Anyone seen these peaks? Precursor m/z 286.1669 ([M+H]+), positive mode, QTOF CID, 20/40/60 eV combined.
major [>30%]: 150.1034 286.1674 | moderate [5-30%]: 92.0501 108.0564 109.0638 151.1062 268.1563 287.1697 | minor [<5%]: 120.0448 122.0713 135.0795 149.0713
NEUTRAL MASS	285.1590
FORMULA	C15H19N5O
RDBE	9
SMILES	Cc1cncc(C(=O)NCCc2nnc3n2CCCC3)c1
